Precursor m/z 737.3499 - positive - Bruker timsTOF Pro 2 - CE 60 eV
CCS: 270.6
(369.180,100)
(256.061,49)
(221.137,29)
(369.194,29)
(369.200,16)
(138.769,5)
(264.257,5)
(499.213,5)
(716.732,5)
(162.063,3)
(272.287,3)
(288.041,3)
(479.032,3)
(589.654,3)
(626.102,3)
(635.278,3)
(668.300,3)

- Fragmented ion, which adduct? [2M+H]+
- Give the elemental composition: C19H23F3N2O2
- How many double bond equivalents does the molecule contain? 8
- Top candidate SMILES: CC1CCCC(C)N1C(=O)c1cc(N2CCCC2=O)cc(C(F)(F)F)c1
